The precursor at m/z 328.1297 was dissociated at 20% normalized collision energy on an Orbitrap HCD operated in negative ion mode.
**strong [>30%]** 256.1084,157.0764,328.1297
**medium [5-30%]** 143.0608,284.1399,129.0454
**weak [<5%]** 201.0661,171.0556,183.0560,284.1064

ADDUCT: [M-H]-
CANDIDATE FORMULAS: C12H20ClN7O2 (+0.8 ppm), C15H21F2N3OS (-1.1 ppm), C17H19N3O4 (-1.8 ppm); 23 CHNOPSFCl formulas within 5 ppm
FORMULA: C17H19N3O4
NEUTRAL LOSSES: CO2 (carbon dioxide) to 284.1399
RDBE: 10
SMILES: O=C(O)CCN(C(=O)c1nccc2cccnc12)C1CCOCC1
